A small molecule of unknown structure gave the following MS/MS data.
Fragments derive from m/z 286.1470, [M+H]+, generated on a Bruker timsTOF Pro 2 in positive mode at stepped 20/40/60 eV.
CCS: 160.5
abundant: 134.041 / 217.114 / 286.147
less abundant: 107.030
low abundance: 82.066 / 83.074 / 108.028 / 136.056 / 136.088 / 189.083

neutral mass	285.1390
precursor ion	C15H17FN5+
fragments	217.114 C13H14FN2+, 189.083 C11H10FN2+, 134.041 C8H5FN+, 107.030 C7H4F+, 83.074 C5H9N+
formula	C15H16FN5
rdbe	10
groups	tertiary amine, nitrile, benzene ring, piperidine, aryl fluoride
name	4-fluoro-2-{[2-(1H-1,2,4-triazol-3-yl)piperidin-1-yl]methyl}benzonitrile
smiles	N#Cc1ccc(F)cc1CN1CCCCC1c1nc[nH]n1
